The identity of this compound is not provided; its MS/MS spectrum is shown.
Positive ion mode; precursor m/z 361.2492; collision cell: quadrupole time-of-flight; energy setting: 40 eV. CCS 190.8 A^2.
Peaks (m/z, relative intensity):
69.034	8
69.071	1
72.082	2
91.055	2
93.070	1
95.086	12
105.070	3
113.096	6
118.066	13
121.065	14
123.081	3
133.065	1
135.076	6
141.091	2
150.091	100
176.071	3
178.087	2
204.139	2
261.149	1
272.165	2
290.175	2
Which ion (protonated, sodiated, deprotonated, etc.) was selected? [M+H]+. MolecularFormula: C21H32N2O3. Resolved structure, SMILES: COc1ccccc1C(CNC(=O)C1CCOC1C(C)C)N1CCCC1.
